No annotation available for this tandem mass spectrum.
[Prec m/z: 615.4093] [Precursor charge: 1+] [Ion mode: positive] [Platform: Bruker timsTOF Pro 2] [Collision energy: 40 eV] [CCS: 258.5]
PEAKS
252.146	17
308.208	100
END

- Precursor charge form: [2M+H]+
- Neutral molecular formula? C15H25N5O2
- Connectivity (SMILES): CN1CCC2OCCN(C(=O)c3ncn(C(C)(C)C)n3)C2C1
